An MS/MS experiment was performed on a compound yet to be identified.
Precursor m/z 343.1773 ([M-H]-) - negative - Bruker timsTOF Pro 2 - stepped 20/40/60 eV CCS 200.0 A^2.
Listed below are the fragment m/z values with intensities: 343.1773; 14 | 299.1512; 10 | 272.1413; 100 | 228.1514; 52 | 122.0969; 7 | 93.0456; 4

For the [M-H]- case the neutral comes to 343.1773 + 1.0073 = 344.1846 Da.
Within 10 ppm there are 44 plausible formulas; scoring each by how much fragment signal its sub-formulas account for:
C16H26F2N4S -0.1 ppm, 100%
C18H24N4O3 -0.8 ppm, 100%
C13H25ClN8O +1.7 ppm, 100%
C14H20N10O +7.0 ppm, 100%
The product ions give C18H24N4O3 and C14H20N10O the same support; formula: C18H24N4O3 (-0.8 ppm, RDBE 9).
Fragment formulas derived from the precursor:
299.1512 C16H19N4O2-, loss of C2H4O
122.0969 C8H12N-, loss of C10H11N3O3
93.0456 C5H5N2-, loss of C13H18N2O3
Fragments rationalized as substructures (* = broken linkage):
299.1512 *c1nocc1C(=O)NCCC1CCN(c2ccncc2)CC1
93.0456 *N(*)c1ccncc1
The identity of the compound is COCc1nocc1C(=O)NCCC1CCN(c2ccncc2)CC1, formula C18H24N4O3.
